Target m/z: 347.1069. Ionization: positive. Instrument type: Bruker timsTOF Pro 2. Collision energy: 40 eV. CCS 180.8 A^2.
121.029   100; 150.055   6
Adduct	[M+H]+
Formula	C17H18N2O4S
Fragments	150.055 C8H8NO2+; 121.029 C7H5O2+
Smiles	NC(=O)COc1ccccc1C(=O)N1CCOC(c2ccsc2)C1
